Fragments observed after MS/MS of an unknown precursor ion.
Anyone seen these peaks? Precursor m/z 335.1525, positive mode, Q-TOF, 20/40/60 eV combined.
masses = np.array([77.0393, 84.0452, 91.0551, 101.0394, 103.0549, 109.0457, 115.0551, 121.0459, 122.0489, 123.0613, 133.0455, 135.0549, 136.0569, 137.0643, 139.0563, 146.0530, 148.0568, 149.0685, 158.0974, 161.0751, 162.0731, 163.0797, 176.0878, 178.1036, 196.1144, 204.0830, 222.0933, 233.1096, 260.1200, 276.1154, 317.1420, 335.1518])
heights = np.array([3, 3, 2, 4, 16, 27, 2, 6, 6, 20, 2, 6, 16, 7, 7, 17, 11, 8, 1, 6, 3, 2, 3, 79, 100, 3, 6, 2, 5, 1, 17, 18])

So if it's [M+H]+, the molecule itself is 335.1525 - 1.0073 = 334.1452 Da.
Candidates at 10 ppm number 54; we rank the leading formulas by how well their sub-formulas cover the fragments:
C9H19FN10OS +1.3 ppm, 100%
C16H19FN4O3 +3.3 ppm, 100%
C10H20FN8O2P +6.4 ppm, 100%
C13H20F2N4O4 -0.1 ppm, 98%
C11H19F5N4O2 +7.2 ppm, 92%
Tied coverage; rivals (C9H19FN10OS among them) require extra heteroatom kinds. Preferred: C16H19FN4O3, +3.3 ppm, RDBE 9.
Working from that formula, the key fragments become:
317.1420 C16H18FN4O2+, loss of water (H2O)
196.1144 C11H15FNO+, loss of C5H5N3O2
178.1036 C11H13FN+, loss of C5H7N3O3
146.0530 C10H7F+, loss of C6H13N4O3
136.0569 C8H7FN+, loss of C8H13N3O3
123.0613 C8H8F+, loss of C8H12N4O3
109.0457 C7H6F+, loss of C9H14N4O3; fluorobenzyl
Correct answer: Cc1nonc1CNC(=O)N1CC(C)OC(c2ccc(F)cc2)C1 with formula C16H19FN4O3
